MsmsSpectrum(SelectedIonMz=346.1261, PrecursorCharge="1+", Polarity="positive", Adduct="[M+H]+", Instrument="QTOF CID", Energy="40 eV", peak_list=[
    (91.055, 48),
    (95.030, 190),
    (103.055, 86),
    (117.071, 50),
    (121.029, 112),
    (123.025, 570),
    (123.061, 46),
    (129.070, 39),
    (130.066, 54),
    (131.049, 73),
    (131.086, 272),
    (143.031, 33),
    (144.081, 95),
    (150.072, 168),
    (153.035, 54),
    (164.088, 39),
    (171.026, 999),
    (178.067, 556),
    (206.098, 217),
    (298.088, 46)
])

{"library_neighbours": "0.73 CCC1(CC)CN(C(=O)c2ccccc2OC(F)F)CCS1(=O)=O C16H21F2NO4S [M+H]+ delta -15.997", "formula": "C19H17F2NO3", "smiles": "C(F)(F)Oc1ccccc1C(=O)N1CCC2(C1)OCc1ccccc12", "name": "1'-[2-(difluoromethoxy)benzoyl]-3H-spiro[2-benzofuran-1,3'-pyrrolidine]"}
